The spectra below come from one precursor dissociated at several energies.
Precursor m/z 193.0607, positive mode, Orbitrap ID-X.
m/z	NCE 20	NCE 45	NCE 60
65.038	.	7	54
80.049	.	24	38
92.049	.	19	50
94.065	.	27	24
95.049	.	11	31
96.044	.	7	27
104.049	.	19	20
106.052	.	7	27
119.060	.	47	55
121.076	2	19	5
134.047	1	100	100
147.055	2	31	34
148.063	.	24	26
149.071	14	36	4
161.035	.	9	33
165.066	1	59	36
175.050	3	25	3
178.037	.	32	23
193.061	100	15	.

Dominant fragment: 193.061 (C9H9N2O3+) at low energy, 134.047 (C7H6N2O+) at high energy.
Which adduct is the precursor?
[M+H]+
State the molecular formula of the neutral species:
C9H8N2O3
What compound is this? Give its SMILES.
Cn1ncc2c(O)cc(C(=O)O)cc21
